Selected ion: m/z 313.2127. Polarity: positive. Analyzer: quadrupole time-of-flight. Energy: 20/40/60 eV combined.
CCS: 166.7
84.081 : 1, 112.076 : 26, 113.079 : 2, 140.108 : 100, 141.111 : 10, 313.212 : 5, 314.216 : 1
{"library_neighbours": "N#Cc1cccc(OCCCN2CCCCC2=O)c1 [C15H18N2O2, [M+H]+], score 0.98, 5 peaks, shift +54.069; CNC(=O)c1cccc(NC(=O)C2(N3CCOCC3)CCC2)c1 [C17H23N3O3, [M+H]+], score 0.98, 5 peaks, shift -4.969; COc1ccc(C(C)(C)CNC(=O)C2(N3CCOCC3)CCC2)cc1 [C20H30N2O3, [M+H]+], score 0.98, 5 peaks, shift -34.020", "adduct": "[M+H]+", "formula": "C16H28N2O4", "precursor_ion": "C16H29N2O4+", "rdbe": "4", "name": "2-({1-[1-(morpholin-4-yl)cyclobutanecarbonyl]piperidin-3-yl}oxy)ethan-1-ol", "smiles": "O=C(N1CCCC(OCCO)C1)C1(N2CCOCC2)CCC1"}
